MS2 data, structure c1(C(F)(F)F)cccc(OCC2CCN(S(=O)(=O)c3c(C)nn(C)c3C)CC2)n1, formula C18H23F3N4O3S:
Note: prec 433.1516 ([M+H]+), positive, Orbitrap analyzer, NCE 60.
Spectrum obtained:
# Ion m/z, Height, annotation
173.038, 100, C6H9N2O2S+
56.049, 39, C3H6N+
125.071, 12, 
109.076, 5, C6H9N2+
252.081, 3, 
137.082, 3, 
287.050, 2, 
